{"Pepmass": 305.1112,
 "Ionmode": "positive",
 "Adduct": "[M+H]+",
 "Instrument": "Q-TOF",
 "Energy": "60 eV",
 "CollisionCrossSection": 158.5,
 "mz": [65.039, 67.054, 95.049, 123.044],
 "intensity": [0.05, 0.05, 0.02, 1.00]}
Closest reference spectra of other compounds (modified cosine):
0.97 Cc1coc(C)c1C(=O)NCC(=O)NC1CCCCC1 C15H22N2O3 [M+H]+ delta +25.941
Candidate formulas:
C13H15F3N2O3 (+1.5 ppm), C10H16F4N2O4 (-2.3 ppm), C18H18ClFO (+3.0 ppm), C11H20N4O2S2 (+3.8 ppm); 47 CHNOPSFCl formulas within 10 ppm
What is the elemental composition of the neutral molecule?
C13H15F3N2O3
Structural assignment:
C(N)(=O)C1CN(C(=O)c2c(C)coc2C)CC1C(F)(F)F
Library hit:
(3S,4S)-1-(2,4-dimethylfuran-3-carbonyl)-4-(trifluoromethyl)pyrrolidine-3-carboxamide
